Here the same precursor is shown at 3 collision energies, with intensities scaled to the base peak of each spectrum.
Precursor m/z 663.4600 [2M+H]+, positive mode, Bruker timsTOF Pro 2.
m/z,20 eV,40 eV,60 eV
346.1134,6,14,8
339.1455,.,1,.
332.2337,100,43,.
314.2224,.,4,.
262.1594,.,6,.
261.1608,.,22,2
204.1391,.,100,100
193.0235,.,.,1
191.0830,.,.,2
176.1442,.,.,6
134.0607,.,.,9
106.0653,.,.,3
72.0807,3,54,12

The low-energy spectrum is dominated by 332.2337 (C19H30N3O2+), the high-energy spectrum by 204.1391 (C13H18NO+).
Dominant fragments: 332.2337 C19H30N3O2+; 261.1608 C15H21N2O2+; 204.1391 C13H18NO+; 72.0807 C4H10N+. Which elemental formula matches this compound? C19H29N3O2. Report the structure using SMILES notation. N(c1cccc(C(=O)NCC(=O)N2CCCC2)c1C)C(C)C(C)C.
